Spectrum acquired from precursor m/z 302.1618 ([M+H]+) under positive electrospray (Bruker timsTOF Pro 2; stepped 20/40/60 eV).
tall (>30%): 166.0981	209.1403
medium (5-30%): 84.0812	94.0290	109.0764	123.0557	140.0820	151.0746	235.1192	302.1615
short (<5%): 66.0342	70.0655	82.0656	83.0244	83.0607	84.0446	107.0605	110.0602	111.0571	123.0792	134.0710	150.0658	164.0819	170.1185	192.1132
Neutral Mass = 301.1539
Precursor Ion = C15H20N5O2+
Fragments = 209.1403 C10H17N4O+, 166.0981 C8H12N3O+, 94.0290 C5H4NO+
Formula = C15H19N5O2
Rdbe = 9
Groups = amide; methoxy; piperazine; pyrimidine
Smiles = COc1cc(C)nc(N2CCN(C(=O)c3ccc[nH]3)CC2)n1
